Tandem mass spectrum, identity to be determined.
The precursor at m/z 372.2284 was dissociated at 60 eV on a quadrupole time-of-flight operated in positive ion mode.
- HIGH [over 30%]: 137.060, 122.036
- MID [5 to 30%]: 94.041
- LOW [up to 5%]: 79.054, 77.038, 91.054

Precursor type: [M+H]+
Fragment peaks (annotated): 137.060 C8H9O2+, 122.036 C5H4N3O+, 94.041 C4H4N3+
Telltale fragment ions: 91.054 = benzyl/tropylium; 77.038 = phenyl
Assigned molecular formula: C21H29N3O3
RDB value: 9
Structural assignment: COc1cc(CNC(=O)NC2CCCCC2C#N)ccc1OC1CCCC1
Compound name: 1-(2-cyanocyclohexyl)-3-{[4-(cyclopentyloxy)-3-methoxyphenyl]methyl}urea
